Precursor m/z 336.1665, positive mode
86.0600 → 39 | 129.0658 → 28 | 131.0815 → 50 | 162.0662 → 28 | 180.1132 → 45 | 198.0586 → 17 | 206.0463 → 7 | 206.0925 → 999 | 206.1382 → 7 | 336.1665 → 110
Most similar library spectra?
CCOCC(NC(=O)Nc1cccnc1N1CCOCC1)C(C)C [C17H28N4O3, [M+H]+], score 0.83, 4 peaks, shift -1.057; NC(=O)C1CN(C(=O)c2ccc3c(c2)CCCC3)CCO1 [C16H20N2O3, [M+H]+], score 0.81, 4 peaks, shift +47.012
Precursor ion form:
[M+H]+
Mass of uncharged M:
335.1594
Candidate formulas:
C15H21N5O4 (-0.4 ppm), C10H22ClN9O2 (+2.2 ppm), C10H21F4N5O3 (+3.5 ppm), C16H17N9 (-4.4 ppm); 16 CHNOPSFCl formulas within 5 ppm
Which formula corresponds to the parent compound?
C15H21N5O4
Assign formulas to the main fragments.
206.0925 C10H12N3O2+; 180.1132 C9H14N3O+; 131.0815 C5H11N2O2+
Which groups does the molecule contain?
amide; urea; pyridine; morpholine
Annotation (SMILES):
NC(=O)C1CN(C(=O)Nc2ccc(N3CCOCC3)nc2)CCO1
Which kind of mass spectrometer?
Orbitrap ID-X
Collision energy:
30% (normalized)
